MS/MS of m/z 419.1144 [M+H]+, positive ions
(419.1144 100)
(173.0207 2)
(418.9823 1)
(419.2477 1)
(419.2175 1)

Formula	C20H17F3N4OS
Smiles	O=C(c1ccc(C(F)(F)F)cc1)N1CCN(c2ccc(-c3cccs3)nn2)CC1
Instrument	Orbitrap ID-X
Collision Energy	NCE 20%
